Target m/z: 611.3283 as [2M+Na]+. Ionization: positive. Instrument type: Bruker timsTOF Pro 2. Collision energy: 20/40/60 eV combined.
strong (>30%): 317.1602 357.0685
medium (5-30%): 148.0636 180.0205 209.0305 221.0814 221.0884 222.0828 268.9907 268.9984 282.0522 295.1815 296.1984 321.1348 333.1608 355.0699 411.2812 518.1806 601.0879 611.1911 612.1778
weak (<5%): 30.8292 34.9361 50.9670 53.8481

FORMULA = C14H22N4O3
SMILES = CNC(=O)C1(COC)CCCN1C(=O)Cc1cc(C)[nH]n1
